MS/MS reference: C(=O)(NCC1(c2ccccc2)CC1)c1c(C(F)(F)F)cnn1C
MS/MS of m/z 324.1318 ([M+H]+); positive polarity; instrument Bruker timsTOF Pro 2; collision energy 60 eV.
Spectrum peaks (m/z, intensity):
177.0282 / 601
151.0487 / 447
149.0332 / 869
131.0423 / 909
116.0624 / 229
104.0311 / 198
103.0547 / 181
91.0547 / 999
CCS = 169.3
